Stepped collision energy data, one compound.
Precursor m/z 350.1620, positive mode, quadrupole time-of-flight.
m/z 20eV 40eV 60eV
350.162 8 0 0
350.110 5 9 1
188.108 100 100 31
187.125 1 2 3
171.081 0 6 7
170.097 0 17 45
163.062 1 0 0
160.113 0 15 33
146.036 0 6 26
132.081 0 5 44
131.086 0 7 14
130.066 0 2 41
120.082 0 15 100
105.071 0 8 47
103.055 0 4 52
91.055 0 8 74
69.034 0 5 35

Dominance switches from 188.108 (C12H14NO+) to 120.082 (C8H10N+) across the collision energy range.
PRECURSOR_TYPE: [M+H]+. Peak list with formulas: 188.108 C12H14NO+; 170.097 C12H12N+; 160.113 C11H14N+; 146.036 C7H4N3O+; 132.081 C9H10N+; 131.086 C10H11+; 130.066 C9H8N+; 120.082 C8H10N+. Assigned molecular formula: C19H19N5O2. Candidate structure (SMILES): O=C(NC(CN1CCCC1=O)c1ccccc1)c1cccc2nn[nH]c12. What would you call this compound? N-[2-(2-oxopyrrolidin-1-yl)-1-phenylethyl]-1H-1,2,3-benzotriazole-7-carboxamide.
